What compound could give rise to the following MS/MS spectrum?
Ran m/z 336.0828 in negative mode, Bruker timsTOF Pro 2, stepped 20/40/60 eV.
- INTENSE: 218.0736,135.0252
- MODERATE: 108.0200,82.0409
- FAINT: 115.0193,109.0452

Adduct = [M-H]-
Neutral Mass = 337.0896
Precursor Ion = C15H15FN3O3S-
Fragments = 218.0736 C11H9FN3O-; 135.0252 C8H4FO-; 115.0193 C8H3O-; 109.0452 C7H6F-; 108.0200 C4H2N3O-; 82.0409 C3H4N3-
Formula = C15H16FN3O3S
Rdbe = 9
Groups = amide, sulfone, benzene ring, pyrazole, aryl fluoride
Smiles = O=C(Cc1cccc(F)c1)Nc1ccnn1C1CCS(=O)(=O)C1
